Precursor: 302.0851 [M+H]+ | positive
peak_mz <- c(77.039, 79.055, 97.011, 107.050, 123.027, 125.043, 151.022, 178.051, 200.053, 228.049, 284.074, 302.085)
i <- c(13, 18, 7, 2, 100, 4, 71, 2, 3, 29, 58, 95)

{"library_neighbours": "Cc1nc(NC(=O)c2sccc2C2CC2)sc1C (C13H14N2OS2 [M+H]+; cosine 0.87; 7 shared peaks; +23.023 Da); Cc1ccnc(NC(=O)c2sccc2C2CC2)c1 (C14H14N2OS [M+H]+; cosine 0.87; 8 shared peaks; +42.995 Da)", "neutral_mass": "301.0773", "formula": "C16H15NO3S", "fragments": "284.074 C16H14NO2S+; 151.022 C8H7OS+; 123.027 C7H7S+", "diagnostic_ions": "77.039 = phenyl", "smiles": "Cc1ccc(C(=O)O)cc1NC(=O)c1sccc1C1CC1", "instrument": "Bruker timsTOF Pro 2", "collision_energy": "20/40/60 eV combined", "ccs": "168.7"}
